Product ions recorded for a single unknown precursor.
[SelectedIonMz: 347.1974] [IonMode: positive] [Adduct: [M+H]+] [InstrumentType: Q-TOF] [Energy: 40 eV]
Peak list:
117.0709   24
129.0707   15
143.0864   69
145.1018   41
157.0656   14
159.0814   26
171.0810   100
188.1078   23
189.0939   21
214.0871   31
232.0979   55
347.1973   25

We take [M+H]+, so the intact neutral weighs 347.1974 - 1.0073 = 346.1901 Da.
Candidates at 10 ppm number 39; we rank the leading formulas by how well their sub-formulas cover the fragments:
C19H26N2O4 +2.5 ppm, 100%
C9H24F2N8O4 +3.7 ppm, 89%
C17H23FN6O -4.7 ppm, 82%
C20H22N6 -1.4 ppm, 74%
C24H26O2 -9.1 ppm, 74%
Best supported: C19H26N2O4, mass error +2.5 ppm, RDBE 8.
How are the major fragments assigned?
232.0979 C13H14NO3+, loss of C6H13NO
214.0871 C13H12NO2+, loss of C6H15NO2
171.0810 C12H11O+, loss of C7H16N2O3
145.1018 C11H13+, loss of C8H14N2O4
143.0864 C11H11+, loss of C8H16N2O4
So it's C1(CC)(CNC(=O)N2CCC(c3ccccc3C(=O)O)CC2)COC1, which fits C19H26N2O4.
